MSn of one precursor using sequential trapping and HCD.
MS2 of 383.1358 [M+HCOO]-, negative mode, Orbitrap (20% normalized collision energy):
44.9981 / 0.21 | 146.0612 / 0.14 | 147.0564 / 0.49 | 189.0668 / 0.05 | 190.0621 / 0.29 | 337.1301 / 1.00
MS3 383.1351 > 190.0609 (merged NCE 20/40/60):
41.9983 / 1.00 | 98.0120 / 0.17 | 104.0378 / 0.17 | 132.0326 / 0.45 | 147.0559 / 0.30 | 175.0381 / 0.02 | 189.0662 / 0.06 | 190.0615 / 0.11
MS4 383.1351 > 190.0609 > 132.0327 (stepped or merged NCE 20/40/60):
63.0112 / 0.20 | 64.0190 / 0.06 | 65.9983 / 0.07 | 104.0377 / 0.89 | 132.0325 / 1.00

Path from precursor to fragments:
C19H19N4O5- -(C10H11NO3)-> C9H8N3O2- -(C2H4NO)-> C7H4N2O-
{"formula": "C18H18N4O3", "smiles": "COc1ccn2ncc(C(=O)NC(Cc3ccccc3)C(N)=O)c2c1"}
